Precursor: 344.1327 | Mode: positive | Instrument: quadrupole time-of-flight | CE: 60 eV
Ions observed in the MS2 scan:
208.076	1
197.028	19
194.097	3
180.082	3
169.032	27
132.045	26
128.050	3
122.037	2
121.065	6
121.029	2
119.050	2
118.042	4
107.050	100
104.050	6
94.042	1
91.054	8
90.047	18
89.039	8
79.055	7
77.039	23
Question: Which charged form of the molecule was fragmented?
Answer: [M+H]+
Question: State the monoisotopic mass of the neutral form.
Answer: 343.1242
Question: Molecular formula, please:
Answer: C19H21NO3S
Question: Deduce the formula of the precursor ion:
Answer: C19H22NO3S+
Question: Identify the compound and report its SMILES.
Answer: Cc1ccc(S(C)(=O)=O)cc1C(=O)N1CCCCc2ccccc21
